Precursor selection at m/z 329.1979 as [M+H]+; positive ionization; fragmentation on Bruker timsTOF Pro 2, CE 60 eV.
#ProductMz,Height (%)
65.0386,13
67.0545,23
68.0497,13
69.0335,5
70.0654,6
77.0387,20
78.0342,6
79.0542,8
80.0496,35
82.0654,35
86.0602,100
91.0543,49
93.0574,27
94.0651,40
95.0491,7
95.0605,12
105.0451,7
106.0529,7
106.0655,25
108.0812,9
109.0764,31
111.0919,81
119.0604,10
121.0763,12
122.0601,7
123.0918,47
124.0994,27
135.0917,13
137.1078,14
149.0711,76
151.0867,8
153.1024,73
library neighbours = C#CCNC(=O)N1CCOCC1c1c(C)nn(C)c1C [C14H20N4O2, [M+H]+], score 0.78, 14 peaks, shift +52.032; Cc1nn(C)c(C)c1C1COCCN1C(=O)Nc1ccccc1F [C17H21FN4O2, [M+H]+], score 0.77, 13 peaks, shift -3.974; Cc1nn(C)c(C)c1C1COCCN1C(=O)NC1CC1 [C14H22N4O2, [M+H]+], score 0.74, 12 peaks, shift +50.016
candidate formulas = C15H25FN4O3 (-1.4 ppm), C18H24N4O2 (+2.1 ppm), C12H26F2N4O4 (-4.8 ppm), C11H29FN6S2 (+8.3 ppm), C12H29ClN4O4 (+8.8 ppm); 29 CHNOPSFCl formulas within 10 ppm
formula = C18H24N4O2
precursor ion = C18H25N4O2+
fragments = 149.0711 C8H9N2O+; 111.0919 C6H11N2+; 86.0602 C4H8NO+
smiles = Cc1cccc(NC(=O)N2CCOCC2c2c(C)nn(C)c2C)c1
